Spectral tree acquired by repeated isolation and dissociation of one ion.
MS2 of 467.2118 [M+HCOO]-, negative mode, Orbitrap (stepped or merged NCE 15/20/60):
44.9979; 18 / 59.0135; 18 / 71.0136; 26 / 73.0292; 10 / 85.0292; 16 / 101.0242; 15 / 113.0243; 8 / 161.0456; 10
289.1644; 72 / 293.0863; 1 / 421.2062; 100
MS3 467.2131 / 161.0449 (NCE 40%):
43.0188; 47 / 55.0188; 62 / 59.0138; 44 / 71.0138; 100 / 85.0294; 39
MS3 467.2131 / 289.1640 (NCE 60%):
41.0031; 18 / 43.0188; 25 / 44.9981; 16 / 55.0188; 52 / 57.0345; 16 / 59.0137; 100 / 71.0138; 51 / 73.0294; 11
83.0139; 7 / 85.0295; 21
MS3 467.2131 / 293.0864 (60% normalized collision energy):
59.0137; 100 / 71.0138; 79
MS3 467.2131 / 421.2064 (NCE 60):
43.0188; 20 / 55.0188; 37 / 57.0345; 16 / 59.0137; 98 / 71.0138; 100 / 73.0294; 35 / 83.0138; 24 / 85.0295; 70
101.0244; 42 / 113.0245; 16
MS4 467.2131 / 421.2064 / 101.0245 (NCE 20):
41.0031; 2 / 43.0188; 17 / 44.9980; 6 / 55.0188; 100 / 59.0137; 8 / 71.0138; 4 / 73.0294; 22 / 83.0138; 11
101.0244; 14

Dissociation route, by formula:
C20H35O12-, minus C14H26O7 gives C6H9O5-
C20H35O12-, minus C6H10O6 gives C14H25O6-
C20H35O12-, minus C9H18O3 gives C11H17O9-
C20H35O12-, minus CH2O2 gives C19H33O10-, minus C15H28O7 gives C4H5O3-
1. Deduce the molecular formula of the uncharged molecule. C19H34O10
2. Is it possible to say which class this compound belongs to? Fatty Acyls / Fatty acyl glycosides
3. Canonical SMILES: C=CC(CCCCC)OC1OC(COC2OCC(O)C(O)C2O)C(O)C(O)C1O
4. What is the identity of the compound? 1-Octen-3-yl primeveroside
